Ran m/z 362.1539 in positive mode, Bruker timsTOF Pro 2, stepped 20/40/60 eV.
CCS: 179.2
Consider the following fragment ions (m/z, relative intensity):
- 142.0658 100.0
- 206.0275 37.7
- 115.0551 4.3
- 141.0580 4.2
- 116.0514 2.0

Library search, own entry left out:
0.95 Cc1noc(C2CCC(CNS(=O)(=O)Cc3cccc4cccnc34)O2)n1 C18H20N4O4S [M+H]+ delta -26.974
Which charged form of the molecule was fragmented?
[M+H]+
Neutral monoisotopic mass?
361.1460
Identify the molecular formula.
C18H23N3O3S
In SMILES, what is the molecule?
CC(C)CC1C(=O)NCCN1S(=O)(=O)Cc1cccc2cccnc12
Identity:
3-(2-methylpropyl)-4-[(quinolin-8-yl)methanesulfonyl]piperazin-2-one
